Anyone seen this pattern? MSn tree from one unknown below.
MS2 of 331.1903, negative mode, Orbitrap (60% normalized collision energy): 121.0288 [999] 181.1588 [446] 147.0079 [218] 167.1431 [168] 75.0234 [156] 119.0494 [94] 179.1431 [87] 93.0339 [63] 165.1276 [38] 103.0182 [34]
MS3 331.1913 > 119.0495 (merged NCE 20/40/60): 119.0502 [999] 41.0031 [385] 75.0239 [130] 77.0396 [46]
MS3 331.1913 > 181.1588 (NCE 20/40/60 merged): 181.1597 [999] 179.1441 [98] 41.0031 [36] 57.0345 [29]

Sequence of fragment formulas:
C20H27O4- -(C12H20O3)-> C8H7O-
C20H27O4- -(C8H6O3)-> C12H21O-
{"adduct": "[M-H]-", "formula": "C20H28O4", "smiles": "CCCCC1CCC(C(C)OC(=O)c2ccccc2C(=O)O)CC1"}
